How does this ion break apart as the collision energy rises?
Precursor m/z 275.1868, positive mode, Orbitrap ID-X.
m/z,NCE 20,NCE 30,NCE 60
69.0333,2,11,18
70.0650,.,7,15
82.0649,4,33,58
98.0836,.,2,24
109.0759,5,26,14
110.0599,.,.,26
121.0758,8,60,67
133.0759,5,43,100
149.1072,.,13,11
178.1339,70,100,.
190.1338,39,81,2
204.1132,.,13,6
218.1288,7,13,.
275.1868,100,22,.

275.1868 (C15H23N4O+) dominates at low energy and 133.0759 (C8H9N2+) at high energy.
1. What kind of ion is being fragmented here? [M+H]+
2. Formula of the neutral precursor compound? C15H22N4O
3. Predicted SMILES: CN1CCN(c2ncccc2CNC(=O)C2CC2)CC1
